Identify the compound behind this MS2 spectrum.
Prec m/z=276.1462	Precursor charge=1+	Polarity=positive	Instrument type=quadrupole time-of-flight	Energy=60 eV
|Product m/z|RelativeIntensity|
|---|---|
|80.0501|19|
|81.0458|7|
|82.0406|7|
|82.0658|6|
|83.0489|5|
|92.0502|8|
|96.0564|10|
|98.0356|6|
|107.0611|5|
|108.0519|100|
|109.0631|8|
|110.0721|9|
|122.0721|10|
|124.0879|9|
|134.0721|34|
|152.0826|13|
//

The [M+H]+ assignment implies a neutral mass of 276.1462 - 1.0073 = 275.1389 Da.
10 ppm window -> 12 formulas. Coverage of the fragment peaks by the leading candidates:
C10H18FN5O3 -1.6 ppm, 100%
C13H17N5O2 +2.5 ppm, 100%
C11H22N3O3P -3.5 ppm, 100%
C7H19F2N5O4 -5.8 ppm, 80%
C10H21N5O2S -9.7 ppm, 87%
Candidate C13H17N5O2 preferred (+2.5 ppm, RDBE 8); candidates such as C10H18FN5O3 achieve the same coverage only with more heteroatom kinds.
Consistent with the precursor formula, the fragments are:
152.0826 C7H10N3O+, loss of C6H8N2O
134.0721 C7H8N3+, loss of C6H10N2O2
122.0721 C6H8N3+, loss of C7H10N2O2
96.0564 C4H6N3+, loss of C9H12N2O2
80.0501 C5H6N+, loss of C8H12N4O2
Which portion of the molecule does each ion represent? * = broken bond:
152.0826 *CC1CCC(c2ncn[nH]2)O1
96.0564 *CC(*)c1ncn[nH]1
80.0501 *c1[nH]ccc1C
Confirmed: c1n[nH]c(C2CCC(CNC(=O)c3[nH]ccc3C)O2)n1 (C13H17N5O2).
